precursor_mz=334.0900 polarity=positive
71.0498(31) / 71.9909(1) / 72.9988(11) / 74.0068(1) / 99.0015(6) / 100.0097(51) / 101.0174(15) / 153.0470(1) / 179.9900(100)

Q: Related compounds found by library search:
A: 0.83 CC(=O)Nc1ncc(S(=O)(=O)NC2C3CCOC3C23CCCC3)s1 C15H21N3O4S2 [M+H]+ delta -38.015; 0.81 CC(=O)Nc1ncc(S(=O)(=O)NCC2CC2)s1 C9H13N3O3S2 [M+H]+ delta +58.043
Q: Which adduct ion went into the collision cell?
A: [M+H]+
Q: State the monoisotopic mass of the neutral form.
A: 333.0817
Q: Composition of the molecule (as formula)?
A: C12H19N3O4S2
Q: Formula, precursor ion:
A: C12H20N3O4S2+
Q: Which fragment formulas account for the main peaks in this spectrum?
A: 101.0174 C3H5N2S+, 100.0097 C3H4N2S+, 99.0015 C3H3N2S+, 72.9988 C2H3NS+, 71.0498 C4H7O+
Q: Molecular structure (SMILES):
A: CC(C)(C)NS(=O)(=O)c1cnc(NC(=O)C2CCCO2)s1
Q: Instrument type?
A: Bruker timsTOF Pro 2
Q: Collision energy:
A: 60 eV
Q: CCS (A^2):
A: 180.1
